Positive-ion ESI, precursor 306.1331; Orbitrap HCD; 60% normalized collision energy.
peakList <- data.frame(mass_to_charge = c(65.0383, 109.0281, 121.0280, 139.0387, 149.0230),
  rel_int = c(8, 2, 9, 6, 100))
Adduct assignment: [M+H]+
Molecular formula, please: C16H19NO5
Best-matching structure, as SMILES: C1CC(C(=O)OCC)CCN1C(=O)c1ccc2c(c1)OCO2
